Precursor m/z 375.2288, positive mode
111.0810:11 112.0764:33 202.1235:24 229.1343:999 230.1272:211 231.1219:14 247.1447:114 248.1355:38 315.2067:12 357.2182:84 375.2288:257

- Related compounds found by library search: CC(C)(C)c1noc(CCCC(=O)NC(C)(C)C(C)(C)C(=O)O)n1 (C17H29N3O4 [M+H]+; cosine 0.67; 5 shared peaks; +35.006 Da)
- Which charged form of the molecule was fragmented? [M+H]+
- Mass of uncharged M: 374.2206
- So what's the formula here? C21H30N2O4
- Which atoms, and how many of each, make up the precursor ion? C21H31N2O4+
- Annotate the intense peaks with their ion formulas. 357.2182 C21H29N2O3+, 247.1447 C14H19N2O2+, 229.1343 C14H17N2O+, 112.0764 C6H10NO+
- Neutral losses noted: H2O (water) to 357.2182
- Determine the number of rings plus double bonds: 8
- Structure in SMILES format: CCC(CC)(CC(=O)O)NC(=O)C1CCCN(C(=O)Cc2ccccc2)C1
- Instrument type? Bruker timsTOF Pro 2
- Collision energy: 20 eV
- CCS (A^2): 186.7
